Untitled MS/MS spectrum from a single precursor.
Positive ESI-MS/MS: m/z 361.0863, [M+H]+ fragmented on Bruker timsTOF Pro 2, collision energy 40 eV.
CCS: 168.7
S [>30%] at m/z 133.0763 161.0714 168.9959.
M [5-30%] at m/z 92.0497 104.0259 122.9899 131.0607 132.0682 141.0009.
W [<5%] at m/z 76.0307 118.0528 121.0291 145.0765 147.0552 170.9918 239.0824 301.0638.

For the [M+H]+ case the neutral comes to 361.0863 - 1.0073 = 360.0790 Da.
Accurate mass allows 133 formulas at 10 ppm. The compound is C17H16N2O5S (+2.9 ppm, 11 rings plus double bonds).
Sub-formulas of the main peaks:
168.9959 C7H5O3S+, loss of C10H12N2O2
161.0714 C9H9N2O+, loss of C8H8O4S
133.0763 C8H9N2+, loss of C9H8O5S
132.0682 C8H8N2+, loss of C9H9O5S
131.0607 C8H7N2+, loss of C9H10O5S
104.0259 C7H4O+, loss of C10H13N2O4S
92.0497 C6H6N+, loss of C11H11NO5S
Cleaved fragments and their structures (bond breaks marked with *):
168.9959 *C(=O)c1cccc(S(*)(=O)=O)c1
161.0714 *N1CC(=O)N(C)c2ccccc21
104.0259 *C(=O)c1cccc(*)c1
Everything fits COC(=O)c1cccc(S(=O)(=O)N2CC(=O)N(C)c3ccccc32)c1, a C17H16N2O5S molecule.
